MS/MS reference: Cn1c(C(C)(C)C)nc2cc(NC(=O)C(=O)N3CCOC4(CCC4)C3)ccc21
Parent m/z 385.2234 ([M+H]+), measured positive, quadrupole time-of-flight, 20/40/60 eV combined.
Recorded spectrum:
{"MZ": [174.0671,187.0748,200.0826,214.0985,215.1061,230.1303,385.2259], "I": [0.12,0.06,0.06,0.06,0.12,1.00,0.75], "annotation": ["C9H8N3O+","","","C12H12N3O+","","C13H16N3O+","C21H29N4O3+"]}
Ion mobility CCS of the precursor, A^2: 204.8
